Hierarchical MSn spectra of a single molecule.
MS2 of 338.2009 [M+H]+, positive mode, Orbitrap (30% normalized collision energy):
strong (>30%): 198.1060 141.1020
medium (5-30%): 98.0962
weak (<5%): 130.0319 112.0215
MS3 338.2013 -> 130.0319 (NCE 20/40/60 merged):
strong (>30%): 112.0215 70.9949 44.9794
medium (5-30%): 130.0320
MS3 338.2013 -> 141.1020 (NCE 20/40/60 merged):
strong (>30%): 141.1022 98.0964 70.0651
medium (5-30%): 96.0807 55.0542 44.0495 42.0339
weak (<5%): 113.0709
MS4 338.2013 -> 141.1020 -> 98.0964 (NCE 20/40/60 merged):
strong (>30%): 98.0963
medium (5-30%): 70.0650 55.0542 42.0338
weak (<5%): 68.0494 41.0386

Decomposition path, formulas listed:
C16H28N5OS+ -(C9H15N3S)-> C7H13N2O+ -(CHNO)-> C6H12N+
- Which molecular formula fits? C16H27N5OS
- Propose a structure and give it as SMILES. Cc1nc(CN2CCN(C(=O)NC3CCN(C)CC3)CC2)cs1
